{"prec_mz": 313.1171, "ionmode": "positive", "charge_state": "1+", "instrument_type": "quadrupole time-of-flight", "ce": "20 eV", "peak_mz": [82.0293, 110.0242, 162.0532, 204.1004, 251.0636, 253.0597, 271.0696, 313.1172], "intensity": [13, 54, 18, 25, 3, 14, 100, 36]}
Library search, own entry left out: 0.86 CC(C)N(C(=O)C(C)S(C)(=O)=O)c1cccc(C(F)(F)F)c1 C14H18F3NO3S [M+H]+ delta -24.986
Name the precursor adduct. [M+H]+
Monoisotopic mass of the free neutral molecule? 312.1086
Which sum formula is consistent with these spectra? C15H15F3N2O2
Neutral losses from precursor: C3H6 (propene) to 271.0696
What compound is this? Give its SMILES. CC(C)N(C(=O)Cc1ccon1)c1cccc(C(F)(F)F)c1
